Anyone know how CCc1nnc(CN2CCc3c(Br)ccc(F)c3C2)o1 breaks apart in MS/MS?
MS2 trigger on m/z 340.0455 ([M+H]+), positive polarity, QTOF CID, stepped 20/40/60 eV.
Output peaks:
133.045 11 C9H6F+
134.053 49 C9H7F+
136.069 14 C9H9F+
148.056 3 C9H7FN+
162.072 12 C10H9FN+
200.971 2 C8H7BrF+
241.998 100 C10H10BrFN+
340.047 2 C14H16BrFN3O+
CCS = 170.6
